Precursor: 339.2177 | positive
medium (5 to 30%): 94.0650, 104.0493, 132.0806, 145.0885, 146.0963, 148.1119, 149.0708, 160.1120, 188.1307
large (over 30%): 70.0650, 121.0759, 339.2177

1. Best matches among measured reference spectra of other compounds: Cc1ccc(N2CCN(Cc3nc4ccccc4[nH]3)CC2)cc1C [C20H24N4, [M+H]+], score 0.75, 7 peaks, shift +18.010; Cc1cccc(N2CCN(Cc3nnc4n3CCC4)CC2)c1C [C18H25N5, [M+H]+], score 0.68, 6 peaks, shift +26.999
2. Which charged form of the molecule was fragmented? [M+H]+
3. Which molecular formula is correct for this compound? C20H26N4O
4. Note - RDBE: 10
5. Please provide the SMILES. Cc1cccc(N2CCN(C(=O)C3CCc4cncn4C3)CC2)c1C
6. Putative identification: 1-(2,3-dimethylphenyl)-4-{5H,6H,7H,8H-imidazo[1,5-a]pyridine-6-carbonyl}piperazine
7. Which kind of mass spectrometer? Orbitrap ID-X
8. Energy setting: merged NCE 20/45/60
